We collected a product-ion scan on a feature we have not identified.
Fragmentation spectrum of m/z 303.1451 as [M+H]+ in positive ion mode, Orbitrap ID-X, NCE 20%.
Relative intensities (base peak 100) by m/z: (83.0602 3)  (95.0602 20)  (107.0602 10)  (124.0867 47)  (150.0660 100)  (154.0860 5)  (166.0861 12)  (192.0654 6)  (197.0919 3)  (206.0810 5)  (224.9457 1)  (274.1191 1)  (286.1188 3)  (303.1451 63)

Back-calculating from [M+H]+, 303.1451 - 1.0073 yields a neutral mass of 302.1378 Da.
17 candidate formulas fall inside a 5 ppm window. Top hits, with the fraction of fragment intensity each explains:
C15H18N4O3 -0.2 ppm, 99%
C10H19ClN8O +2.6 ppm, 88%
C9H19N8O2P +3.2 ppm, 91%
C12H19FN4O4 -4.0 ppm, 94%
C15H18N4O3 explains the most fragment signal, so it is taken as the formula (-0.2 ppm, 9 rings plus double bonds).
Key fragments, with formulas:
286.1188 C15H16N3O3+, loss of ammonia (H3N)
206.0810 C11H12NO3+, loss of C4H7N3
197.0919 C9H13N2O3+, loss of C6H6N2
192.0654 C10H10NO3+, loss of C5H9N3
154.0860 C8H12NO2+, loss of C7H7N3O
150.0660 C7H8N3O+, loss of C8H11NO2
124.0867 C6H10N3+, loss of C9H9NO3
107.0602 C6H7N2+, loss of C9H12N2O3
95.0602 C5H7N2+, loss of C10H12N2O3
The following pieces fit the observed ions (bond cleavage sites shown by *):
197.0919 *N(*)C(=O)Nc1ccc(OC)c(OC)c1
154.0860 *Nc1ccc(OC)c(OC)c1
150.0660 *C(=O)N1CCc2nc[nH]c2C1
124.0867 *N1CCc2nc[nH]c2C1
Here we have N-(3,4-DIMETHOXYPHENYL)-1H,4H,5H,6H,7H-IMIDAZO[4,5-C]PYRIDINE-5-CARBOXAMIDE, C15H18N4O3, whose SMILES is COc1ccc(NC(=O)N2CCc3nc[nH]c3C2)cc1OC.
